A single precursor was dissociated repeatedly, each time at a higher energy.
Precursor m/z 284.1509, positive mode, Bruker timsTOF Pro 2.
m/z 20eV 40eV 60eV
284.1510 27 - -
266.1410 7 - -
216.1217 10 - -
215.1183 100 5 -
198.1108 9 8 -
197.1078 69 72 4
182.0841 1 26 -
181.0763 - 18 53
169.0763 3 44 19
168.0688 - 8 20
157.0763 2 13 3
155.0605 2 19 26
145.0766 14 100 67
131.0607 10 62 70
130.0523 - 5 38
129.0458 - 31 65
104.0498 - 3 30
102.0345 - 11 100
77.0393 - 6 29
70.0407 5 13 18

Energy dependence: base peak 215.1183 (C13H15N2O+) at low CE -> 102.0345 (C7H4N+) at high CE.
{"adduct": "[M+H]+", "fragments": "215.1183 C13H15N2O+, 197.1078 C13H13N2+, 182.0841 C12H10N2+, 181.0763 C12H9N2+, 169.0763 C11H9N2+, 168.0688 C11H8N2+, 157.0763 C10H9N2+, 155.0605 C10H7N2+", "formula": "C15H17N5O", "smiles": "N#Cc1ccc(N2CCCC(O)(Cn3ccnn3)C2)cc1"}
